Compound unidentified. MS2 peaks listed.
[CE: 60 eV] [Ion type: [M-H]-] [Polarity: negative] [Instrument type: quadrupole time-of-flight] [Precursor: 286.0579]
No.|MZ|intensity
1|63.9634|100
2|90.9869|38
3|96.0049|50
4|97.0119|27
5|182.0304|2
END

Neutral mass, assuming [M-H]-: 286.0579 + 1.0073 = 287.0652 Da.
Accurate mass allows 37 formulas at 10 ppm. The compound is C12H17NO3S2 (+0.7 ppm, 5 rings plus double bonds).
Fragment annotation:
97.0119 C5H5S-, loss of C7H11NO3S
96.0049 C5H4S-, loss of C7H12NO3S
90.9869 C2H3O2S-, loss of C10H13NOS
63.9634 O2S-, loss of C12H16NOS
Fragmentation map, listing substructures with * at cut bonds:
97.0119 *Cc1cccs1
96.0049 *Cc1cccs1
These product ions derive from CC(Cc1cccs1)NC(=O)C1CCS(=O)(=O)C1, molecular formula C12H17NO3S2.
